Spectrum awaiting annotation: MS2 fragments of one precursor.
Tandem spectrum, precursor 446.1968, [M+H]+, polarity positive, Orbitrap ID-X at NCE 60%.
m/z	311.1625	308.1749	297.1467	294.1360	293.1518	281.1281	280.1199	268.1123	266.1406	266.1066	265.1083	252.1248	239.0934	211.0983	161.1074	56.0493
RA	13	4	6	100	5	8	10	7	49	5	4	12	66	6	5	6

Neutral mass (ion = [M+H]+): 446.1968 - 1.0073 = 445.1895 Da.
Of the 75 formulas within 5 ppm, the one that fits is C20H27N7O3S (-0.2 ppm, RDBE 11).
What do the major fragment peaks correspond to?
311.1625 C16H19N6O+, loss of C4H9NO2S
297.1467 C15H17N6O+, loss of C5H11NO2S
294.1360 C16H16N5O+, loss of C4H12N2O2S
280.1199 C15H14N5O+, loss of C5H14N2O2S
266.1406 C15H16N5+, loss of C5H12N2O3S
252.1248 C14H14N5+, loss of C6H14N2O3S
239.0934 C13H11N4O+, loss of C7H17N3O2S
161.1074 C10H13N2+, loss of C10H15N5O3S
56.0493 C3H6N+, loss of C17H22N6O3S
Which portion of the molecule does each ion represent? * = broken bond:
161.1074 *c1ccc(N2CCN(*)CC2)cc1
56.0493 *NC1CC1
Q: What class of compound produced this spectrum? Diazinanes / Piperazines
Answer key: Cerdulatinib (C20H27N7O3S); SMILES CCS(=O)(=O)N1CCN(c2ccc(Nc3ncc(C(N)=O)c(NC4CC4)n3)cc2)CC1
